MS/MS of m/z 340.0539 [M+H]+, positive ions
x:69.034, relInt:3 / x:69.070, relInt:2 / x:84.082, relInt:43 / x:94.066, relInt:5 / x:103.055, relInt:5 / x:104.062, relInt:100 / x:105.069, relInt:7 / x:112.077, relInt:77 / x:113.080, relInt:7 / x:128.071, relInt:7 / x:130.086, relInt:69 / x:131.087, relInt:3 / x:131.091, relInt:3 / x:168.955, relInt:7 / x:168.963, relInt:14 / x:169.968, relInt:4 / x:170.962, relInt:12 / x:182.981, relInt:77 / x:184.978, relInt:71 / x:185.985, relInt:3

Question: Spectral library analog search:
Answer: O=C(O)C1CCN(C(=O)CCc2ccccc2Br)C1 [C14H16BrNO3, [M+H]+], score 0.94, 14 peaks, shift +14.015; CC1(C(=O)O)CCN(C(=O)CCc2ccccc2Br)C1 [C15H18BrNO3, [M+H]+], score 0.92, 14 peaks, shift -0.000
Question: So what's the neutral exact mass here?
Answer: 339.0470
Question: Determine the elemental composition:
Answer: C15H18BrNO3
Question: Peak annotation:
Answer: 182.981 C8H8Br+; 130.086 C6H12NO2+; 128.071 C6H10NO2+; 112.077 C6H10NO+; 104.062 C8H8+; 103.055 C8H7+; 94.066 C6H8N+; 84.082 C5H10N+
Question: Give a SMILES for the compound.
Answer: O=C(O)C1CCN(C(=O)CCc2ccccc2Br)CC1
Question: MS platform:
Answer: Bruker timsTOF Pro 2
Question: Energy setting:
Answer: 40 eV
Question: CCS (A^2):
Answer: 165.9
